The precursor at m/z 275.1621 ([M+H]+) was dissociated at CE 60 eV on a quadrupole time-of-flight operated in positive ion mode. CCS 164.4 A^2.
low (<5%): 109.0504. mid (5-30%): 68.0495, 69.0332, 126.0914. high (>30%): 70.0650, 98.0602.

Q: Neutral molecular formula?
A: C13H18N6O
Q: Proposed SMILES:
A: Cc1cc(NCCCN2CCCC2=O)n2ncnc2n1
Q: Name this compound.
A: 1-[3-({5-methyl-[1,2,4]triazolo[1,5-a]pyrimidin-7-yl}amino)propyl]pyrrolidin-2-one
